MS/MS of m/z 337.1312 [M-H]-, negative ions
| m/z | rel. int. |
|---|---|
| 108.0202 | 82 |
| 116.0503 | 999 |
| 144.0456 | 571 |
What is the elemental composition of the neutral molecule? C18H18N4O3. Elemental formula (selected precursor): C18H17N4O3-. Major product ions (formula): 144.0456 C9H6NO-; 116.0503 C8H6N-; 108.0202 C4H2N3O-. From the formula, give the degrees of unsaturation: 12. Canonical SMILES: O=C(Nc1cnn(CC2CCCO2)c1)c1cc(O)nc2ccccc12. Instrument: Bruker timsTOF Pro 2. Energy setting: 60 eV. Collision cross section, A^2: 187.8.
